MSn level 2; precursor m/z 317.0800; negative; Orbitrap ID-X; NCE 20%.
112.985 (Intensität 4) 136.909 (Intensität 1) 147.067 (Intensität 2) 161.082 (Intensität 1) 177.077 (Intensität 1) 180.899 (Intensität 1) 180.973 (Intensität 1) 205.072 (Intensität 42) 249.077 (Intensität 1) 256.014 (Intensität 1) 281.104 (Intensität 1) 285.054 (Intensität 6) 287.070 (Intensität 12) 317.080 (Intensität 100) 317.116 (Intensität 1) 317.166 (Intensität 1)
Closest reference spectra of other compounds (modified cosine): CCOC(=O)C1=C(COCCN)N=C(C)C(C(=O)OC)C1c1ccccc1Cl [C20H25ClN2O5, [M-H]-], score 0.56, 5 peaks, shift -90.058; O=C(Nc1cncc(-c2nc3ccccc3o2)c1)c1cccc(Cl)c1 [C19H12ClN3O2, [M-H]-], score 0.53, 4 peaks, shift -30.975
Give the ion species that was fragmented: [M-H]-
Molecular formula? C15H15ClN4O2
Main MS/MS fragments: 287.070 C14H12ClN4O-, 285.054 C14H10ClN4O-, 205.072 C9H9N4O2-
Contained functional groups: ester; methoxy; guanidine; benzene ring; aryl chloride
SMILES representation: CCC1=C(C(=O)OC)C(c2ccccc2Cl)N2NC=NC2=N1
